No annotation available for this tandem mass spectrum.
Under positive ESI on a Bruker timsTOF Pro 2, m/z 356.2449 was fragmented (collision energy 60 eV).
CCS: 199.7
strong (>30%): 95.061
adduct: [M+H]+
formula: C20H29N5O
smiles: CN1CCCCC(CNC(=O)c2ccc(NCc3cnn(C)c3)cc2)C1
